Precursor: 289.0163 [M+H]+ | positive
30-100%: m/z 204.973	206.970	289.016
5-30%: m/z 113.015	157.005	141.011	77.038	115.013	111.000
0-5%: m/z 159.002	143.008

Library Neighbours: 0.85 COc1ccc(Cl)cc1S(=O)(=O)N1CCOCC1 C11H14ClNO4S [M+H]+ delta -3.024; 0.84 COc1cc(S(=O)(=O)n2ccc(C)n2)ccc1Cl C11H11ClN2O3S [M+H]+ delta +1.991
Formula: C9H9ClN4O3S
Smiles: c1nc(NS(=O)(=O)c2cc(Cl)ccc2OC)n[nH]1
Instrument: Bruker timsTOF Pro 2
Collision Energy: 20 eV
Ccs: 158.2
